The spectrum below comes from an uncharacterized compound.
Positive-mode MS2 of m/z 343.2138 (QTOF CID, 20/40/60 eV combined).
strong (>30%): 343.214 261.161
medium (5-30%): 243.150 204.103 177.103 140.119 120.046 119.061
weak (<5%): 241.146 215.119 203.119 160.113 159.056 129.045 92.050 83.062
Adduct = [M+H]+
Formula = C19H26N4O2
Smiles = Cc1nccn1CCCNC(=O)c1ccccc1NC(=O)C(C)(C)C
